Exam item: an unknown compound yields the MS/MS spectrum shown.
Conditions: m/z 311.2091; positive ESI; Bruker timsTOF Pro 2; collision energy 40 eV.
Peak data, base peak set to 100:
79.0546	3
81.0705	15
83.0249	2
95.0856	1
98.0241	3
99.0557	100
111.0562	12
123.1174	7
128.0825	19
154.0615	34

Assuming [M+H]+, subtracting the adduct gives 311.2091 - 1.0073 = 310.2018 Da for the neutral.
Within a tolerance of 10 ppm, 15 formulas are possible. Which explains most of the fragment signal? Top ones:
C13H23FN8 -3.7 ppm, 64%
C15H26N4O3 +4.3 ppm, 100%
C10H24F2N8O -7.4 ppm, 73%
C9H27N8O2P +7.6 ppm, 80%
C20H26N2O -8.7 ppm, 71%
Chosen: C15H26N4O3. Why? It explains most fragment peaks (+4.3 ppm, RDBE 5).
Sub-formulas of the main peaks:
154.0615 C6H8N3O2+, loss of C9H19NO
128.0825 C5H10N3O+, loss of C10H17NO2
123.1174 C9H15+, loss of C6H12N4O3
111.0562 C5H7N2O+, loss of C10H20N2O2
99.0557 C4H7N2O+, loss of C11H20N2O2
81.0705 C6H9+, loss of C9H18N4O3
Annotated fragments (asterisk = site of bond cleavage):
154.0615 *C(=O)NCCc1nc(C)no1
128.0825 *NCCc1nc(C)no1
123.1174 *CC(*)(C)C1CCCCC1
111.0562 *CCc1nc(C)no1
With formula C15H26N4O3, the structure that explains the spectrum is C1CCCC(C(C)(CO)NC(=O)NCCc2nc(C)no2)C1.
